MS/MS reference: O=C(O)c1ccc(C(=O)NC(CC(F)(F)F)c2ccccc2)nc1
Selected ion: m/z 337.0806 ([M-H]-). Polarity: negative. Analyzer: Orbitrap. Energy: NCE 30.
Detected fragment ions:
strong (>30%): 293.0909 [C15H12F3N2O-] 121.0408 [C6H5N2O-]
medium (5-30%): 253.0783 [C15H10FN2O-] 233.0720 [C15H9N2O-] 171.0428 [C9H6F3-] 68.9956 [CF3-]
weak (<5%): 273.0847 [C15H11F2N2O-] 205.0770 [C14H9N2-]
